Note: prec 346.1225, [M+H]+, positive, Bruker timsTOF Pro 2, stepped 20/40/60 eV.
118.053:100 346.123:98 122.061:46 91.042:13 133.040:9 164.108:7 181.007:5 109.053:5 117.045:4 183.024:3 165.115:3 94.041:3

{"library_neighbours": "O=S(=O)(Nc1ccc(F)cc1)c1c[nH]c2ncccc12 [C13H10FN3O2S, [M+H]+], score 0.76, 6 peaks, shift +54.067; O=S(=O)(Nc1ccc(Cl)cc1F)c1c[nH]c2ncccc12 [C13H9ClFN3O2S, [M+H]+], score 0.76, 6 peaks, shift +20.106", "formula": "C17H19N3O3S", "smiles": "CC(C)CN(c1cccc(O)c1)S(=O)(=O)c1c[nH]c2ncccc12", "name": "N-(3-hydroxyphenyl)-N-(2-methylpropyl)-1H-pyrrolo[2,3-b]pyridine-3-sulfonamide"}
